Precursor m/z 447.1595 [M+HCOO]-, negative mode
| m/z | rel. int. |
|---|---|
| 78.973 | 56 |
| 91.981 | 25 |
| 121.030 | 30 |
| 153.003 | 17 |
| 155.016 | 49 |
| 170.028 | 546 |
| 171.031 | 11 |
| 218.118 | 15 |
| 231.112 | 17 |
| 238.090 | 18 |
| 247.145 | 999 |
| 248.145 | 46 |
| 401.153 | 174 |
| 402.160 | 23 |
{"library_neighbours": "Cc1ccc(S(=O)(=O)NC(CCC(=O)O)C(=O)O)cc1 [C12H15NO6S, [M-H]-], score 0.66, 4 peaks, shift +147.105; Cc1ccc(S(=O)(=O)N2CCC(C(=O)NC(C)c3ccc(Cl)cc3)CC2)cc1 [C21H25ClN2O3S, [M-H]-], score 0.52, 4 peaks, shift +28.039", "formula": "C21H26N2O4S", "precursor_ion": "C22H27N2O6S-", "neutral_losses": "CH2O2 (formic acid from the adduct) to 401.153", "class": "Organoheterocyclic compounds > Piperidines", "groups": "amide, methoxy, sulfonamide, benzene ring, piperidine", "smiles": "COc1ccc(CNC(=O)C2CCN(S(=O)(=O)Cc3ccccc3)CC2)cc1", "instrument": "Bruker timsTOF Pro 2", "collision_energy": "40 eV", "ccs": "206.8"}
